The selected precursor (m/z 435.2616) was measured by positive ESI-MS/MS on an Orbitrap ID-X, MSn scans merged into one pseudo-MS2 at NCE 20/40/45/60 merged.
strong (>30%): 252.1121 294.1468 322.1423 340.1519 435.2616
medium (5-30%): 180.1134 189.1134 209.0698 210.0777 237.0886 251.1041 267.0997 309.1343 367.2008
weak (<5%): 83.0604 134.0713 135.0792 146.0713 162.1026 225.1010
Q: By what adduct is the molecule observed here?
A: [M+H]+
Q: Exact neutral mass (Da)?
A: 434.2543
Q: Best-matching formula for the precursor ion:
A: C23H31N8O+
Q: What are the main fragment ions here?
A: 367.2008 C18H23N8O+, 322.1423 C16H16N7O+, 309.1343 C15H15N7O+, 294.1468 C15H16N7+, 251.1041 C13H11N6+
Q: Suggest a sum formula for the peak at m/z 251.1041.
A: C13H11N6+
Q: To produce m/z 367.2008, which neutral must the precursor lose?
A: C5H8
Q: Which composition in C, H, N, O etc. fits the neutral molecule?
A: C23H30N8O
Q: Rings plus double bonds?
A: 13
Q: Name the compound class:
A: Piperazines
Q: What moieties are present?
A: amide, secondary amine, pyridine, piperazine, pyrimidine
Q: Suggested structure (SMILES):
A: CN(C)C(=O)c1cc2cnc(Nc3ccc(N4CCNCC4)cn3)nc2n1C1CCCC1
Q: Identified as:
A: Ribociclib
